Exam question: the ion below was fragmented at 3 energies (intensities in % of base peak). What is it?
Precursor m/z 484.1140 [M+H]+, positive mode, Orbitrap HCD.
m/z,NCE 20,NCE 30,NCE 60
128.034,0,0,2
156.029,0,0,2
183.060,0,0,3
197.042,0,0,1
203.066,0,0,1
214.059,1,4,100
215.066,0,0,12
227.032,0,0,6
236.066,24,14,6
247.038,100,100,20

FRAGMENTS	247.038 C14H9F2S+
FORMULA	C24H19F2N3O4S
SMILES	O=C1c2c(O)c(=O)ccn2N(C2c3ccccc3SCc3c2ccc(F)c3F)C2COCCN12
NAME	Baloxavir
